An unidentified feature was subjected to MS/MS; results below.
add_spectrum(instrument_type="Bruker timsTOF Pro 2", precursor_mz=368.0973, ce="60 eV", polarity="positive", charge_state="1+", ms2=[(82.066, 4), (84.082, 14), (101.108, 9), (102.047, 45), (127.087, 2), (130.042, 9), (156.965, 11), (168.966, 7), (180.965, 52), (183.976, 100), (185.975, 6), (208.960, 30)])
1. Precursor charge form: [M+H]+
2. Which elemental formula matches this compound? C16H22BrN3O2
3. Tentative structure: c1(C(CC(=O)N2CCC(CN)C2)NC(C)=O)ccc(Br)cc1
